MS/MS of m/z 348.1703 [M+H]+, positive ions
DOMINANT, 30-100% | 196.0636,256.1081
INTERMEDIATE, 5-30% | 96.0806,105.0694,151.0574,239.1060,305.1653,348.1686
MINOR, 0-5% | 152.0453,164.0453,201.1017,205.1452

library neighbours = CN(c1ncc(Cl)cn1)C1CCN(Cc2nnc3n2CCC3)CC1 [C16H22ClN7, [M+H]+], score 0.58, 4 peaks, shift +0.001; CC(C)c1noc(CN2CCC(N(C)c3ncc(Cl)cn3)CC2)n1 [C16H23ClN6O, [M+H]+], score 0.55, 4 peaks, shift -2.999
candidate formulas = C21H21N3O2 (-1.0 ppm), C12H23FN7O2P (-1.3 ppm), C11H27FN3O6P (+2.5 ppm), C16H21F4N3O (+2.7 ppm), C14H26FN5S2 (+4.8 ppm); 23 CHNOPSFCl formulas within 5 ppm
formula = C21H21N3O2
smiles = Cc1ccccc1C1NC(=O)NC2=C1C(=O)N(CCc1ccccc1)C2
instrument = Orbitrap ID-X
collision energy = 30% (normalized)
